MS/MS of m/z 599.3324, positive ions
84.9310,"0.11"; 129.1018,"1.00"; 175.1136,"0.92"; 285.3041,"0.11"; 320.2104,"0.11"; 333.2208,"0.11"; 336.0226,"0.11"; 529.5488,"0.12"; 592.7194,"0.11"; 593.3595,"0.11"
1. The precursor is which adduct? [2M+H]+
2. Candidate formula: C17H21N3O2
3. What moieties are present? amide, methoxy, benzene ring, imidazole
4. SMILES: COc1ccc(C2(NC(=O)c3cn(C)cn3)CCCC2)cc1
5. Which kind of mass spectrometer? Bruker timsTOF Pro 2
6. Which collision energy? 60 eV
7. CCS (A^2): 231.8
